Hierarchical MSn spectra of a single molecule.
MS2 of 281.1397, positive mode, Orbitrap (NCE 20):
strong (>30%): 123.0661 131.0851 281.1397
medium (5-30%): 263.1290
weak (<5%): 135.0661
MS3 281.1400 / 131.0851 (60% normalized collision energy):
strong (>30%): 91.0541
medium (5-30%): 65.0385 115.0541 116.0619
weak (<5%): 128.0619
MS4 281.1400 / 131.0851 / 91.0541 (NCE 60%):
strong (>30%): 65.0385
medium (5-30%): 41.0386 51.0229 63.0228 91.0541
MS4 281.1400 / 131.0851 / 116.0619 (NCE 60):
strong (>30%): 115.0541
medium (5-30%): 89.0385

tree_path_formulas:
C16H17N4O+, minus C6H6N4O gives C10H11+, minus C3H4 gives C7H7+
C16H17N4O+, minus C6H6N4O gives C10H11+, minus CH3 gives C9H8+
Question: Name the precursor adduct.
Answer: [M+H]+
Question: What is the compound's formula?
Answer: C16H16N4O
Question: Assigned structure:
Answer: c1c(C#N)c(NC(=O)C2CCc3ccccc3C2)nn1C
